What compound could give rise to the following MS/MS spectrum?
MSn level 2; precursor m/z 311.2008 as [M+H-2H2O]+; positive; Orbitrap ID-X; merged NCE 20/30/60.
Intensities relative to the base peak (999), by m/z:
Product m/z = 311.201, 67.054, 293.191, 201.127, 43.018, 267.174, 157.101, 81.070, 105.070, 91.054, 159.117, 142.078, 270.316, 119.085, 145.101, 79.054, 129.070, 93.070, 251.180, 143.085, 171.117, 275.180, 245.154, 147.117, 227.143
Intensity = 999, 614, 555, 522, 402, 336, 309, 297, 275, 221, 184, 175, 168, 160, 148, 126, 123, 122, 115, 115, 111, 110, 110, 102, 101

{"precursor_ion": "C21H27O2+", "fragments": "293.191 C21H25O+, 267.174 C19H23O+, 201.127 C14H17O+, 67.054 C5H7+, 43.018 C2H3O+", "neutral_losses": "H2O (water) to 293.191", "formula": "C21H30O4", "smiles": "C1C=C2CC(O)CC(O)C2(C)C2C(O)CC3(C)C(C(C)=O)=CCC3C12"}
